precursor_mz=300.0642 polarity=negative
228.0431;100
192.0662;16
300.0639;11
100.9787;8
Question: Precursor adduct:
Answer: [M-H]-
Question: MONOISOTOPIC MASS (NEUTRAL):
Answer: 301.0717
Question: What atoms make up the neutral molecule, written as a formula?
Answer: C13H16ClNO5
Question: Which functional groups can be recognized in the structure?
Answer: carboxylic acid; amide; furan; aryl chloride
Question: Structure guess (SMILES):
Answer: O=C(O)CCN(C(=O)c1ccc(Cl)o1)C1CCOCC1
Question: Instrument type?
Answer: Bruker timsTOF Pro 2
Question: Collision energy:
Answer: stepped 20/40/60 eV
Question: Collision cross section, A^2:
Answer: 190.5
